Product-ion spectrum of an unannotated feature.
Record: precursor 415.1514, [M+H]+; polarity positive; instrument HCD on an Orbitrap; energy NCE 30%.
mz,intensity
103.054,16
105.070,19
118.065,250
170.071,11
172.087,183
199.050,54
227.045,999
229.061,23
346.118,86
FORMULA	C22H18N6O3
RDBE	17
SMILES	Cc1noc2nc(-c3ccco3)cc(C(=O)NCc3ccccc3Cn3cncn3)c12
